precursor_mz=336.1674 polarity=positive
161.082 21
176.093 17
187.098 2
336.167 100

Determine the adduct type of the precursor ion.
[M+H]+
Neutral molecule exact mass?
335.1607
Molecular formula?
C16H17N9
Please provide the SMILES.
Cn1cnc2c(N3CCN(c4ccn5nccc5n4)CC3)ncnc21
Instrument:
Orbitrap ID-X
Which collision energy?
20% (normalized)
